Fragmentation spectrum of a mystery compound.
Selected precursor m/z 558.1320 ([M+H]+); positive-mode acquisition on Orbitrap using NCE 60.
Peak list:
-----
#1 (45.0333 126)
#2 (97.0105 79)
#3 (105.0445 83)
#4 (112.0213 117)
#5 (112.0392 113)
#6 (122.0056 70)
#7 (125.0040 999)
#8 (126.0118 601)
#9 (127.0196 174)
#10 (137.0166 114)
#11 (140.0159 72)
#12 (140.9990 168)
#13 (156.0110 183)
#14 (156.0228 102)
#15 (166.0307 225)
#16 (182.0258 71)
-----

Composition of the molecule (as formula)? C21H27N5O9S2
In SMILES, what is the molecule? O(C)CC1=C(C(=O)OC(C)OC(=O)OC(C)C)N2C(=O)C(NC(=O)C(=NOC)c3csc(N)n3)C2SC1
Title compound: cefpodoxime proxetil
